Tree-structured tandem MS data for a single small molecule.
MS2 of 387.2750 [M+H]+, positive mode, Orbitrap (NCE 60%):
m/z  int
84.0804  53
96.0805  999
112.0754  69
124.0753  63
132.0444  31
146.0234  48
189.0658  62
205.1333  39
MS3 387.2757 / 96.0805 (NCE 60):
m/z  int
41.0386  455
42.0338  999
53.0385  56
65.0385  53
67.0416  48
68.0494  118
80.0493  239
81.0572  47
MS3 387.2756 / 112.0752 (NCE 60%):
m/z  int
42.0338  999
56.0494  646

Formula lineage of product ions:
C22H35N4O2+, minus C16H25N3O2 gives C6H10N+
C22H35N4O2+, minus C16H25N3O gives C6H10NO+
formula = C22H34N4O2
smiles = CCN(CC)C(=O)c1cccc(NC(=O)CN2CCCC(N3CCCC3)C2)c1
